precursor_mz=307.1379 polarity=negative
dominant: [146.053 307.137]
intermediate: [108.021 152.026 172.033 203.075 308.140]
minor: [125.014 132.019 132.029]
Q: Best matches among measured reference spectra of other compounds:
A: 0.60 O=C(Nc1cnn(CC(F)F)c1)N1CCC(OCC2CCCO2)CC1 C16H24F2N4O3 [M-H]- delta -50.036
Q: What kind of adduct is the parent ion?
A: [M-H]-
Q: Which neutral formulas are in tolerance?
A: C15H18F2N4O (+1.0 ppm), C14H25FO4S (-1.9 ppm), C14H28O3S2 (-9.1 ppm); 29 CHNOPSFCl formulas within 10 ppm
Q: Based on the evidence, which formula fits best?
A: C15H18F2N4O
Q: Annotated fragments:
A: 172.033 C6H4F2N3O-, 146.053 C5H6F2N3-, 108.021 C4H2N3O-
Q: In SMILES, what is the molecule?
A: CC(c1ccccc1)N(C)C(=O)Nc1cnn(CC(F)F)c1
Q: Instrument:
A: Bruker timsTOF Pro 2
Q: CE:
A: 20 eV
Q: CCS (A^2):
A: 177.3
